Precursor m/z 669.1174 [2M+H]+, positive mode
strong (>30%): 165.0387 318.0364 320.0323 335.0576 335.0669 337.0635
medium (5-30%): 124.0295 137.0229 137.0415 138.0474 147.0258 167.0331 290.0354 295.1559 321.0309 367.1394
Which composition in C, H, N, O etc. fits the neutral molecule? C16H15ClN2O2S
Can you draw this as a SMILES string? Cc1ccc(C2CC2C(=O)Nc2ccc(Cl)c(C(N)=O)c2)s1
MS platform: Bruker timsTOF Pro 2
Which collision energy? 20/40/60 eV combined
Collision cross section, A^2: 245.5
